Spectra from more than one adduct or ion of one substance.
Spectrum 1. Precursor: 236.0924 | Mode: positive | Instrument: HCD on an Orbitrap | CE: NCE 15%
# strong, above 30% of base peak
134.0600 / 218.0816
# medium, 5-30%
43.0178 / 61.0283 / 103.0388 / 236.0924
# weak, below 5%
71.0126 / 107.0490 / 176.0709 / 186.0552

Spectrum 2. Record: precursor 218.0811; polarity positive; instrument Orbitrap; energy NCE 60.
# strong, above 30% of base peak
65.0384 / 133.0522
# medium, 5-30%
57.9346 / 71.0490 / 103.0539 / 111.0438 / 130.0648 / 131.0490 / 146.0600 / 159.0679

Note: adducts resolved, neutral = 235.0851 from 236.0924 as [M+H]+; 235.0844 from 218.0811 as [M+H-H2O]+.
Formula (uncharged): C12H13NO4. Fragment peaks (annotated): from the [M+H]+ precursor, 218.0816 C12H12NO3+; 134.0600 C8H8NO+; 103.0388 C4H7O3+; 61.0283 C2H5O2+; 43.0178 C2H3O+. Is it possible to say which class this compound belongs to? 1-hydroxy-2-unsubstituted benzenoids. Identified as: 3-(4-HYDROXYPHENYL)-4,5-DIHYDRO-5-ISOXAZOLE-ACETIC ACID METHYL ESTER. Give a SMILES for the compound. COC(=O)CC1CC(c2ccc(O)cc2)=NO1.
